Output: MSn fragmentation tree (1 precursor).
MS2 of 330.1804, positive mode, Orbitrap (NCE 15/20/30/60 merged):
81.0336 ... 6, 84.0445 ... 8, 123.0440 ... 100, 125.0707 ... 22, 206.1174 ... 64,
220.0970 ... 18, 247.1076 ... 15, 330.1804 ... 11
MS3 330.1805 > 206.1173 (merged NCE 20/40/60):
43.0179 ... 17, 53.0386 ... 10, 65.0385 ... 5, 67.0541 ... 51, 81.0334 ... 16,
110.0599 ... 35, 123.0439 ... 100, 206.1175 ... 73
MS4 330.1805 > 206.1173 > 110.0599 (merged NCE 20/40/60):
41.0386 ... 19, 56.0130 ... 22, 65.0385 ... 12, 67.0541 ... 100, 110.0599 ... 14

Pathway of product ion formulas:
C18H24N3O3+ -(C6H8N2O)-> C12H16NO2+ -(C6H8O)-> C6H8NO+
{"adduct": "[M+H]+", "formula": "C18H23N3O3", "smiles": "Cc1cc(OC2CCN(C(=O)c3cc(C)oc3C)CC2)nc(C)n1"}
